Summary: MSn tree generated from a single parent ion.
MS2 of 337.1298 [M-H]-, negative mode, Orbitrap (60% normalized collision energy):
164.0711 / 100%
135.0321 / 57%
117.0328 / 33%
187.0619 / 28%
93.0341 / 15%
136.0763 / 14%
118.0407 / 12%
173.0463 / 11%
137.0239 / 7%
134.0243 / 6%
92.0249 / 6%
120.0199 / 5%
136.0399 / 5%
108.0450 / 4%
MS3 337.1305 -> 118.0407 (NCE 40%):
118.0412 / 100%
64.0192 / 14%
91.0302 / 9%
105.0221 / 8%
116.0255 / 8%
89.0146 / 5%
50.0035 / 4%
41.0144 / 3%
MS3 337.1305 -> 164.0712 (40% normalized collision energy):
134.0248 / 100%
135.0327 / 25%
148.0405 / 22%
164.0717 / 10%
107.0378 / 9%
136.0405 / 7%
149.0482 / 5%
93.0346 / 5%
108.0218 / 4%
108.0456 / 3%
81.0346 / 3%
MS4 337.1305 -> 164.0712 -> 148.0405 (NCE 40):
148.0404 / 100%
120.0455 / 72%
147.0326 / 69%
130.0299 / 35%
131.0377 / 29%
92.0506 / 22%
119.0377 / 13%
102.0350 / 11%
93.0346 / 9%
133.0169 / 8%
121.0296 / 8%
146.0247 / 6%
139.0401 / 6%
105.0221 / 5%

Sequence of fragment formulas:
C18H17N4O3- -(C12H13NO3)-> C6H4N3-
C18H17N4O3- -(C9H7N3O)-> C9H10NO2- -(CH4)-> C8H6NO2-
So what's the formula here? C18H18N4O3. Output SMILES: CCN(Cc1ccc2c(c1)OCCO2)C(=O)c1cnc2nc[nH]c2c1.
